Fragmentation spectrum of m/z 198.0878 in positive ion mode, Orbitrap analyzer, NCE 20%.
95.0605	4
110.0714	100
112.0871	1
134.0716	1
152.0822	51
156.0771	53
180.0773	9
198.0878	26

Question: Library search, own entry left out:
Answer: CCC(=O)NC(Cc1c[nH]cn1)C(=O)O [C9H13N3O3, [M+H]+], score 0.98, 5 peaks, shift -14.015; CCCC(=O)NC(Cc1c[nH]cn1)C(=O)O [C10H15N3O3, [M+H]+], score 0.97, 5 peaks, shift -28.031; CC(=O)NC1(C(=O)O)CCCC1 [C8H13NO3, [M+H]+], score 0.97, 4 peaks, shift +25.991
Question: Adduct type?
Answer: [M+H]+
Question: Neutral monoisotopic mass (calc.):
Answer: 197.0800
Question: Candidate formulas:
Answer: C8H11N3O3 (+2.4 ppm), C5H12FN3O4 (-3.4 ppm), C6H13F2N3S (+3.5 ppm)
Question: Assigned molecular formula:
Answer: C8H11N3O3
Question: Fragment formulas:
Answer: 180.0773 C8H10N3O2+, 156.0771 C6H10N3O2+, 152.0822 C7H10N3O+, 110.0714 C5H8N3+, 95.0605 C5H7N2+
Question: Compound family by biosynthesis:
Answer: Amino acids and Peptides; Small peptides
Question: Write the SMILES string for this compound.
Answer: C(=O)(O)C(Cc1cnc[nH]1)NC(C)=O
Question: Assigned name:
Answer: N-Acetyl-L-histidine
Question: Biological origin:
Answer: Caenorhabditis elegans
